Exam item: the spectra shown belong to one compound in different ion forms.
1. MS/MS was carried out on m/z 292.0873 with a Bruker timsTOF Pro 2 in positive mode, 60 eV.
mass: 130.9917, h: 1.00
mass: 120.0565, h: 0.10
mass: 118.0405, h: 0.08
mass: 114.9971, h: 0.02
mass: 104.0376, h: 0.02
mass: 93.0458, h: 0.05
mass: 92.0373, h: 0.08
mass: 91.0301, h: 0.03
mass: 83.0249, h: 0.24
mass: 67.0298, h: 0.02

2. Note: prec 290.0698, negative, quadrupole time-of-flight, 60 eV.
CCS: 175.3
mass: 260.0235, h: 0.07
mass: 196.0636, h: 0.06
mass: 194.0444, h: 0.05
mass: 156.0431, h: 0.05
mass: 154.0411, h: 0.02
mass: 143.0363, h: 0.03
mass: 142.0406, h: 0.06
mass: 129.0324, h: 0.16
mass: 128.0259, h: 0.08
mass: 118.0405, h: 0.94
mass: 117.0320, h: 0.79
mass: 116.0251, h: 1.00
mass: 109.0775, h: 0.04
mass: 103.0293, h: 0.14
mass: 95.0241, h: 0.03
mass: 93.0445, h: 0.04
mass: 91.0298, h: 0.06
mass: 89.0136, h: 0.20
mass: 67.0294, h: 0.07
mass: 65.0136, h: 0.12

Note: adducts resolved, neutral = 291.0800 from 292.0873 as [M+H]+; 291.0771 from 290.0698 as [M-H]-.
Q: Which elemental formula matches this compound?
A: C12H13N5O2S
Q: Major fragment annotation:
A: from the [M-H]- precursor, 118.0405 C6H4N3-; 116.0251 C6H2N3-; 103.0293 C6H3N2-; 89.0136 C5HN2-; 65.0136 C3HN2-
Q: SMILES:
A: CC(C)n1cc(S(=O)(=O)Nc2ccnc(C#N)c2)cn1
